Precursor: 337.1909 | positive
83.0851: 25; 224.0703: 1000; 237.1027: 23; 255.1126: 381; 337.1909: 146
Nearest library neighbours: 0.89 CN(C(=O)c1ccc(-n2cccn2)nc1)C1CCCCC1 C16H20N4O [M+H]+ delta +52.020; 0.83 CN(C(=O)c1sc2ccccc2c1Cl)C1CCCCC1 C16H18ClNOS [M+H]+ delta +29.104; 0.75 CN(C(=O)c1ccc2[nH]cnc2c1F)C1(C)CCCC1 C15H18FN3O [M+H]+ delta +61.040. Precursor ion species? [M+H]+. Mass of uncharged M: 336.1838. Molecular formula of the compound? C21H24N2O2. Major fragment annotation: 255.1126 C15H15N2O2+, 224.0703 C14H10NO2+. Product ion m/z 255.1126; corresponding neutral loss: C6H10. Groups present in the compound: amide, benzene ring. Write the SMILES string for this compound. CN(C(=O)c1cccc(NC(=O)c2ccccc2)c1)C1CCCCC1. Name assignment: 3-(benzoylamino)-N-cyclohexyl-N-methylbenzamide. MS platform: Orbitrap ID-X. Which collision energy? NCE 30%.
